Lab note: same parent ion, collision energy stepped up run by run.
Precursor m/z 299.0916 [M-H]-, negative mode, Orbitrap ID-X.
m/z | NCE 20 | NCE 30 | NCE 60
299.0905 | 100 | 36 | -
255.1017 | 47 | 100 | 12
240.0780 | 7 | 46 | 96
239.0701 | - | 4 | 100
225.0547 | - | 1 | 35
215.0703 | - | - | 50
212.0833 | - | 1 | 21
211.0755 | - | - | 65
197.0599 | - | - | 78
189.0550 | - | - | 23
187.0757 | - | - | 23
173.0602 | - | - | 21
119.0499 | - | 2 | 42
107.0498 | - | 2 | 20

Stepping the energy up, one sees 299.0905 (C17H15O5-) lose its lead to 239.0701 (C15H11O3-).
- Which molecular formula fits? C17H16O5
- Class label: Phenylpropanoids and polyketides / Depsides and depsidones
- Library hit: 3,9-dihydroxy-1,4,7,10-tetramethylbenzo[b][1,4]benzodioxepin-6-one
- Resolved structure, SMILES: Cc1cc(O)c(C)c2c1Oc1c(C)c(O)cc(C)c1C(=O)O2
